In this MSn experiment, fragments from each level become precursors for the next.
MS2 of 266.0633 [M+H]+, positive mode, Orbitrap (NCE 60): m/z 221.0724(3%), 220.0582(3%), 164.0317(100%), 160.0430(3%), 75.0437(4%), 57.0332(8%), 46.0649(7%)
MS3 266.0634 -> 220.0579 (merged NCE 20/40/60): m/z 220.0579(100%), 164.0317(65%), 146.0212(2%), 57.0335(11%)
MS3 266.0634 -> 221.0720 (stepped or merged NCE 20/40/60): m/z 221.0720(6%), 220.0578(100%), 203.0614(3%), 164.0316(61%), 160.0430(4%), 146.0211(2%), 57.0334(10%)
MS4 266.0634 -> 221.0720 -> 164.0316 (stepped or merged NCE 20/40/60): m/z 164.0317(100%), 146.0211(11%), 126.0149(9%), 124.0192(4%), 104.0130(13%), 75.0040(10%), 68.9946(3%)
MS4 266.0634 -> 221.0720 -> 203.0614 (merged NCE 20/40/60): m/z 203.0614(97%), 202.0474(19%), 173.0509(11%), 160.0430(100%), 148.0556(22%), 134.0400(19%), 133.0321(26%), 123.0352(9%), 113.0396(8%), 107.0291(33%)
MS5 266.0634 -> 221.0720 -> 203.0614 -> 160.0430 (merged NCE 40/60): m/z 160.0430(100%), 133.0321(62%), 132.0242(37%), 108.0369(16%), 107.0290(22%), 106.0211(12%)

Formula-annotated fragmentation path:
C10H11F3NO4+ -(CH2O2)-> C9H9F3NO2+
1. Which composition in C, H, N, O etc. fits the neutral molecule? C10H10F3NO4
2. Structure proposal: CC(O)(Cn1cc(C(F)(F)F)ccc1=O)C(=O)O
